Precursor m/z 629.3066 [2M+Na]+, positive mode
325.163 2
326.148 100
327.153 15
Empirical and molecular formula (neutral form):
C16H21N3O3
Parent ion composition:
C32H42N6NaO6+
Fragment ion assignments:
326.148 C16H21N3NaO3+
Instrument:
Bruker timsTOF Pro 2
Which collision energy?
20 eV
CCS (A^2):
256.2
